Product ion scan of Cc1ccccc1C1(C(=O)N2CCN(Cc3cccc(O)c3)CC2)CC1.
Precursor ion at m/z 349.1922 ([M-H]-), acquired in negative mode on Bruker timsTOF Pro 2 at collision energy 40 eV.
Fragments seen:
# +++ (> 30 %)
106.042 [C7H6O-] 157.066 [C11H9O-] 191.119 [C11H15N2O-] 349.193 [C22H25N2O2-]
# ++ (5–30 %)
107.050 [C7H7O-] 115.056 [C9H7-] 146.062 [C9H8NO-]
# + (≤ 5 %)
134.061 [C8H8NO-] 189.102 [C11H13N2O-]
Ion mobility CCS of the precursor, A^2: 182.9
